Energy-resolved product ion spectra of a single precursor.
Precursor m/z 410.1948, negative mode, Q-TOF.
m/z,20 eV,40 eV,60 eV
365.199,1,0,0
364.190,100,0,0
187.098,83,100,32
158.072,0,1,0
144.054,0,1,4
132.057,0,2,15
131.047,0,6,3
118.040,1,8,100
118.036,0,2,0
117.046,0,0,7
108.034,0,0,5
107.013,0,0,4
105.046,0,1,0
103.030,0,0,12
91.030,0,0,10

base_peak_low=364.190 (C19H22N7O-); base_peak_high=118.040 (C6H4N3-)
{"adduct": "[M+HCOO]-", "fragments": "364.190 C19H22N7O-; 187.098 C10H11N4-; 132.057 C7H6N3-; 118.040 C6H4N3-; 103.030 C6H3N2-", "formula": "C19H23N7O", "smiles": "CC(C1CC1)n1cc(NC(=O)N2CCN(c3ccc(C#N)cn3)CC2)cn1"}
